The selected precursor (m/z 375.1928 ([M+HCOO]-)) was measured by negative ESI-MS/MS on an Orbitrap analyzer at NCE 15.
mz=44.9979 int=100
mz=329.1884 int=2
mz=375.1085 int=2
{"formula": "C19H26N2O3", "precursor_ion": "C20H27N2O5-", "groups": "amide; lactam; methoxy; benzene ring", "smiles": "N1(c2ccc(OC)cc2)CC(CNC(=O)C2CCCCC2)CC1=O"}
